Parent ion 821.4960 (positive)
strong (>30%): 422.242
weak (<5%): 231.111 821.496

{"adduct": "[2M+Na]+", "formula": "C23H33N3O3", "groups": "lactam; methoxy; urea; benzene ring; pyrrolidine", "smiles": "COc1cccc(CC2CCCN2C(=O)NC2CCN(C3CCCCC3)C2=O)c1", "instrument": "Bruker timsTOF Pro 2", "collision_energy": "20/40/60 eV combined", "ccs": "285.4"}
